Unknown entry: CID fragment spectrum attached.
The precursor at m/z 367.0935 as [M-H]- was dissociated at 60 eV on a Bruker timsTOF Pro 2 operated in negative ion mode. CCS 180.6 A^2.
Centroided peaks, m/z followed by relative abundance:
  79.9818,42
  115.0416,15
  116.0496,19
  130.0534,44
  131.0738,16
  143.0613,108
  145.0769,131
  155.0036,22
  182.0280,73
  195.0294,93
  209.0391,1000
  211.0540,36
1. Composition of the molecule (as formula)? C17H18F2N2O3S
2. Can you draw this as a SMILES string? NS(=O)(=O)c1ccc2c(c1)N(Cc1ccc(OC(F)F)cc1)CCC2
